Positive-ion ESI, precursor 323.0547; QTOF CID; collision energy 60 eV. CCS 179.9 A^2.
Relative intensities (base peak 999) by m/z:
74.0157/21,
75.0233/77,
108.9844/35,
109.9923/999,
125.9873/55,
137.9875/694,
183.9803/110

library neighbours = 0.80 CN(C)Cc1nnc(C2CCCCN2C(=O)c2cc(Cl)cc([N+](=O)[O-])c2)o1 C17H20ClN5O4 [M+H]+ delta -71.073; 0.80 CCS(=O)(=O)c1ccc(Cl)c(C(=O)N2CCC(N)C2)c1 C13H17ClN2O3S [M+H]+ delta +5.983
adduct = [M+H]+
neutral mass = 322.0469
formula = C13H11ClN4O4
fragments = 183.9803 C7H3ClNO3+; 109.9923 C6H3Cl+; 108.9844 C6H2Cl+; 75.0233 C6H3+
smiles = O=C(NCc1nnc(C2CC2)o1)c1cc(Cl)cc([N+](=O)[O-])c1
